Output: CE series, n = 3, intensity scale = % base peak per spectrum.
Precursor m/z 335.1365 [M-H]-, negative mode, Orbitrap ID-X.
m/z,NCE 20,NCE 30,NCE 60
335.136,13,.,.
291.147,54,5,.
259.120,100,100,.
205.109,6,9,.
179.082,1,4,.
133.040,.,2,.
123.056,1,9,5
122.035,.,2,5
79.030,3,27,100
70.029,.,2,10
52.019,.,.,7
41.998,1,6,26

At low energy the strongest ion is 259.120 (C13H15N4O2-), but at high energy 79.030 (C4H3N2-) outgrows it.
Q: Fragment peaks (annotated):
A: 291.147 C14H19N4O3-; 259.120 C13H15N4O2-; 79.030 C4H3N2-; 70.029 C3H4NO-; 41.998 CNO-
Q: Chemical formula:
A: C15H20N4O5
Q: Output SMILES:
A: COCCC(=O)N1CCC(NC(=O)c2cnc(C(=O)O)cn2)CC1
